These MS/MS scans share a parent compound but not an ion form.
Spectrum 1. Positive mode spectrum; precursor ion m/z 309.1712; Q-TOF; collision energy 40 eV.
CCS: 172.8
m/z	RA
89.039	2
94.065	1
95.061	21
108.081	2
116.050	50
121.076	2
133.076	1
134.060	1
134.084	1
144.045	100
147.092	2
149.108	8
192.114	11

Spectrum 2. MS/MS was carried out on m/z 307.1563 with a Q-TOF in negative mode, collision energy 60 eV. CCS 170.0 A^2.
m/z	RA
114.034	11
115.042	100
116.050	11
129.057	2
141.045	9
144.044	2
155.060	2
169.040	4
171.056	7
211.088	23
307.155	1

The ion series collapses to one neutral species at 308.1639 from 309.1712 as [M+H]+; 308.1636 from 307.1563 as [M-H]-.
What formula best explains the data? C18H20N4O. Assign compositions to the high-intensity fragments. from the [M+H]+ precursor, 192.114 C10H14N3O+, 149.108 C9H13N2+, 144.045 C9H6NO+, 116.050 C8H6N+, 95.061 C5H7N2+. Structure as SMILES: Cn1cc(CC2CCN(C(=O)c3cccc4[nH]ccc34)C2)cn1.
